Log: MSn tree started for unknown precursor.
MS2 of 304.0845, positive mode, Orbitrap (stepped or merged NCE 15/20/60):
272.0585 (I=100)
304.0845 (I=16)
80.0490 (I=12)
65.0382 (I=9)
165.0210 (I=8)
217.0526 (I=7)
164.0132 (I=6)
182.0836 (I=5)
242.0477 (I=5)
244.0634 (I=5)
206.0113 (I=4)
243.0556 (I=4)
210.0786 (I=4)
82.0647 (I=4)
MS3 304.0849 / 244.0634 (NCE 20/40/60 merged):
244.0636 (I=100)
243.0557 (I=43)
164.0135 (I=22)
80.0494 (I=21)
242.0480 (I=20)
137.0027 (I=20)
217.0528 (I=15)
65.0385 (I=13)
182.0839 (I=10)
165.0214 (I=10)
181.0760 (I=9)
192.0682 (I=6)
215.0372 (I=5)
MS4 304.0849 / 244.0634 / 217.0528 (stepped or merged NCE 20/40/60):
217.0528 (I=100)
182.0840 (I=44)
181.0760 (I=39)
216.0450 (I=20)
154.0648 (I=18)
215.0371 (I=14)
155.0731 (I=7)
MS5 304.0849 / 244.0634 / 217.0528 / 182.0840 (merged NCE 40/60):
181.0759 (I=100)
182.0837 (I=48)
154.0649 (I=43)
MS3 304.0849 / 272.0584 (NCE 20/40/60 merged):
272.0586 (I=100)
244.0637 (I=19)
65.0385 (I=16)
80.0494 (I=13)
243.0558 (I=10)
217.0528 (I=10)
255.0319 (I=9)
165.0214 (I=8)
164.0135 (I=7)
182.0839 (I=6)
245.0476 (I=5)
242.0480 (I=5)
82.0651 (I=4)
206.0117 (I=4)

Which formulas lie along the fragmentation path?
C15H15ClN3O2+, minus C2H4O2 gives C13H11ClN3+, minus CHN gives C12H10ClN2+, minus Cl gives C12H10N2+
C15H15ClN3O2+, minus CH4O gives C14H11ClN3O+
1. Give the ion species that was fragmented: [M+H]+
2. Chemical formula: C15H14ClN3O2
3. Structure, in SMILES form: COC(CNc1ncnc2ccc(Cl)cc12)c1ccco1
4. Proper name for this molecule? 6-Chloro-N-[2-(furan-2-yl)-2-methoxyethyl]quinazolin-4-amine
